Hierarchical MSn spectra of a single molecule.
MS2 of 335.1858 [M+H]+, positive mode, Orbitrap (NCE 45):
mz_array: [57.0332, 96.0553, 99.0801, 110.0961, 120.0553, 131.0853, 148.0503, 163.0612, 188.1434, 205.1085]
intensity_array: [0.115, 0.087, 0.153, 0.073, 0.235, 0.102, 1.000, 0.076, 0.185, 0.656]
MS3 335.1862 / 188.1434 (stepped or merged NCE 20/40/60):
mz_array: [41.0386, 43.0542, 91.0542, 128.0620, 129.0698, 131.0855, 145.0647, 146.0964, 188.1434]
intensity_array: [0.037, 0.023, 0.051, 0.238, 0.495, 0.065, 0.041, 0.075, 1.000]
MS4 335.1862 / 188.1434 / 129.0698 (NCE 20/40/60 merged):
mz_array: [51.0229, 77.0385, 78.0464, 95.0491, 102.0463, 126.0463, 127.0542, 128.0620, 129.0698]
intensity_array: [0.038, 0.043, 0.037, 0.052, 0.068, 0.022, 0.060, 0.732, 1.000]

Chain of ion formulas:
C20H23N4O+, minus C7H5N3O gives C13H18N+, minus C3H9N gives C10H9+
Formula: C20H22N4O
Smiles: CCCN(C(=O)c1ccc2nncn2c1)C1CCc2ccccc2C1
Name: N-propyl-N-(1,2,3,4-tetrahydronaphthalen-2-yl)-[1,2,4]triazolo[4,3-a]pyridine-6-carboxamide
